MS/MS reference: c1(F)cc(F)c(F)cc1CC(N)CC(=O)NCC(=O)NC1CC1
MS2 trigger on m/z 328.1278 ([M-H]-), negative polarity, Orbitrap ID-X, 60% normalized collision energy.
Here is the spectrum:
Mass,I,Ion
41.9981,19,CNO-
86.0608,7,C4H8NO-
105.0141,17,C7H2F-
111.0558,14,C5H7N2O-
113.0716,94,C5H9N2O-
125.0203,40,C7H3F2-
131.0299,11,
145.0265,100,C7H4F3-
151.0358,83,C9H5F2-
152.0310,12,C8H4F2N-
